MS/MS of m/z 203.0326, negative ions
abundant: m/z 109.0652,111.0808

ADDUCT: [M-H]-
NEUTRAL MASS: 204.0398
FORMULA: C9H7F3O2
INSTRUMENT: Orbitrap ID-X
COLLISION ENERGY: NCE 60%
